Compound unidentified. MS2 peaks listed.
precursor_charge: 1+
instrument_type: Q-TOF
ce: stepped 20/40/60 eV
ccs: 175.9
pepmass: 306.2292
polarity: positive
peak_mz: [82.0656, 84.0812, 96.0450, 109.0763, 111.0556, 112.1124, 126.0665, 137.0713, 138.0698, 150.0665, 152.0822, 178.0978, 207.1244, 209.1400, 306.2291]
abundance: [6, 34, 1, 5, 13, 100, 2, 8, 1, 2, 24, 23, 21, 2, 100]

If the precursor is [M+H]+, then M = 306.2292 - 1.0073 = 305.2219 Da.
Only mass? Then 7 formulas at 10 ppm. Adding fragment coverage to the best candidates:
C16H27N5O +1.2 ppm, 99%
C13H28FN5O2 -2.6 ppm, 58%
C16H35NS2 +2.7 ppm, 65%
C14H32N3O2P -4.2 ppm, 58%
C13H31N5OS -9.9 ppm, 58%
Discriminating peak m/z 152.0822: C16H27N5O explains as C7H10N3O+; C16H35NS2 has no candidate.
Result: C16H27N5O explains the most MS/MS signal at +1.2 ppm, RDBE 6.
Subformula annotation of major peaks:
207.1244 C10H15N4O+, loss of C6H13N
178.0978 C9H12N3O+, loss of C7H16N2
152.0822 C7H10N3O+, loss of C9H18N2
137.0713 C7H9N2O+, loss of C9H19N3
112.1124 C7H14N+, loss of C9H14N4O
111.0556 C5H7N2O+, loss of C11H21N3
109.0763 C6H9N2+, loss of C10H19N3O
84.0812 C5H10N+, loss of C11H18N4O
82.0656 C5H8N+, loss of C11H20N4O
Putative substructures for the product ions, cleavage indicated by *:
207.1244 *CN1CCN(c2cc(OC)ncn2)CC1
178.0978 *CCN(CC*)c1cc(OC)ncn1
112.1124 *CCC1CCCN1C
111.0556 *c1cc(OC)ncn1
Verdict: COc1cc(N2CCN(CCC3CCCN3C)CC2)ncn1 (formula C16H27N5O).
